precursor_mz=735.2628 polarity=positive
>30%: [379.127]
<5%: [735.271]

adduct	[2M+Na]+
formula	C19H20N2O5
instrument	Bruker timsTOF Pro 2
collision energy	stepped 20/40/60 eV
ccs	276.5
